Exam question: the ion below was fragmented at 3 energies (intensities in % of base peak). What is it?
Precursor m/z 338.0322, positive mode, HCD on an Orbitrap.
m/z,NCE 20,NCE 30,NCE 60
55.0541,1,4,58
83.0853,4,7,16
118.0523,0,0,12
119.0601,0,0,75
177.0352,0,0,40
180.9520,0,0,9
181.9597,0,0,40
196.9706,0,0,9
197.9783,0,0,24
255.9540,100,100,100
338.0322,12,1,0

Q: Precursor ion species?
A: [M+H]+
Q: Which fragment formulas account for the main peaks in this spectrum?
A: 255.9540 C8H7BrN3S+; 177.0352 C8H7N3S+; 83.0853 C6H11+; 55.0541 C4H7+
Q: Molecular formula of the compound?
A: C14H16BrN3S
Q: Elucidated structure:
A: S=c1[nH]nc(-c2ccccc2Br)n1C1CCCCC1
